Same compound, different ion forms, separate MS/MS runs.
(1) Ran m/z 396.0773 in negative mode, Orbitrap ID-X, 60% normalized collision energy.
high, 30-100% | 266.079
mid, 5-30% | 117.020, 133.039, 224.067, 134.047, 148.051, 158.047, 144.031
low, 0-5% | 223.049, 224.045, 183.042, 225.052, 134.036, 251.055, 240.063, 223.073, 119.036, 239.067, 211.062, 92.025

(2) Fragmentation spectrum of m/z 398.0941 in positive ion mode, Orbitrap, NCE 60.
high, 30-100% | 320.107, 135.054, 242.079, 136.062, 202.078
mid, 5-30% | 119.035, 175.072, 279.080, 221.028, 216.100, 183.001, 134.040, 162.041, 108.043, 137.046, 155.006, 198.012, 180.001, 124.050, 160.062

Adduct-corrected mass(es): 397.0846 from 396.0773 as [M-H]-; 397.0868 from 398.0941 as [M+H]+.
Formula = C18H13ClFN7O
Fragments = from the [M-H]- precursor, 266.079 C12H8N7O-; 224.067 C10H6N7-; 183.042 C8H3N6-; 148.051 C7H6N3O-; 117.020 C5HN4-
Smiles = n1cnc(-n2nc(C)c3c2NC(=O)CC3c2ccc(F)cc2Cl)c2[nH]cnc12
Name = TM-N1324
